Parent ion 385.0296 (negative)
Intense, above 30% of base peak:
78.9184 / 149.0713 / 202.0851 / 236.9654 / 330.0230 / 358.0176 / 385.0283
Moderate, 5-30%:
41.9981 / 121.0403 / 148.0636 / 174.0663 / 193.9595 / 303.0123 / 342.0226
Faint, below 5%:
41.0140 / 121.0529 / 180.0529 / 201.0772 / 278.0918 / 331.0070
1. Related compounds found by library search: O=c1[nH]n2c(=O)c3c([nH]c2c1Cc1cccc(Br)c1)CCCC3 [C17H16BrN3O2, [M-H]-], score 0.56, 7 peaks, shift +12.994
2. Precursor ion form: [M-H]-
3. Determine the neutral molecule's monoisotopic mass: 386.0378
4. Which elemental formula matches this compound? C17H15BrN4O2
5. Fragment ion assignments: 358.0176 C16H13BrN3O2-; 202.0851 C10H10N4O-; 78.9184 Br-
6. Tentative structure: O=C(Cn1c2c(c(=O)n3ncnc13)CCCC2)c1ccc(Br)cc1
7. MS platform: Orbitrap ID-X, MSn scans merged into one pseudo-MS2
8. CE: stepped or merged NCE 20/30/40/60
